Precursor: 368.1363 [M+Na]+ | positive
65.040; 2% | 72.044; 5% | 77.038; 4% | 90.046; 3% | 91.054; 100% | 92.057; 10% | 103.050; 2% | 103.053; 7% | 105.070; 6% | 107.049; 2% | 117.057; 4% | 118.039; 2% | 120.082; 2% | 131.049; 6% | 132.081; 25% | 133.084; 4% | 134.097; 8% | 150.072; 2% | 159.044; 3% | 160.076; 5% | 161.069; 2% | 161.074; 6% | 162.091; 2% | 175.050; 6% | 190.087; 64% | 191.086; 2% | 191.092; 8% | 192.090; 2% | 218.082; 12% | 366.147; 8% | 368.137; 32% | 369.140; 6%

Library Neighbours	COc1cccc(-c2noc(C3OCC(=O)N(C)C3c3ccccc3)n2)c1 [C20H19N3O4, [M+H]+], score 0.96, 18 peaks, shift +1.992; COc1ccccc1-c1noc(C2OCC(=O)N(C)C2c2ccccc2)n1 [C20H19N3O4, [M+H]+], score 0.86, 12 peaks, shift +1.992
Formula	C21H19N3O2
Precursor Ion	C21H19N3NaO2+
Diagnostic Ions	77.038 = phenyl
Groups	amide; nitrile; benzene ring
Name	5-cyano-2-methyl-N-{2-[2-(4-methylphenyl)-1,3-oxazol-4-yl]ethyl}benzamide
Smiles	c1c(C#N)ccc(C)c1C(=O)NCCc1coc(-c2ccc(C)cc2)n1
Instrument	Bruker timsTOF Pro 2
Collision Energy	stepped 20/40/60 eV
Ccs	261.2
